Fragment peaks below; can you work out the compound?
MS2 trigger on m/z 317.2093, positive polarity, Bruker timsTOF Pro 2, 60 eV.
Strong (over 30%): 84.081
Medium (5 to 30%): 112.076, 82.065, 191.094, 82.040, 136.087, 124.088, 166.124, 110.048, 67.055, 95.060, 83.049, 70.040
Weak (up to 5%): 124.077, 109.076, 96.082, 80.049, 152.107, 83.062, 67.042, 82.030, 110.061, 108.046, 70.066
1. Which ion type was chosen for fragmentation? [M+H]+
2. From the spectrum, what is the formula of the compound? C16H24N6O
3. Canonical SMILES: Cc1cnn(CC2CCCN2C(=O)C(C(C)C)n2cncn2)c1
